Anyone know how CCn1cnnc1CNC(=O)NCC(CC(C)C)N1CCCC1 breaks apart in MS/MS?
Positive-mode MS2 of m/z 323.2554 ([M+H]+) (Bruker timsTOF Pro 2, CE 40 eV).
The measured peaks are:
mz,intensity,formula
153.0770,100,C6H9N4O+
110.0720,89,C5H8N3+
197.1637,66,C11H21N2O+
72.0811,21,C4H10N+
127.0973,16,C5H11N4+
154.1582,16,C10H20N+
98.0725,9,C4H8N3+
84.0817,9,C5H10N+
82.0391,6,C3H4N3+
171.1844,6,C10H23N2+
83.0860,6,C6H11+
83.0608,3,
111.0699,3,
111.0662,3,C4H7N4+
128.1090,2,
CCS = 175.7
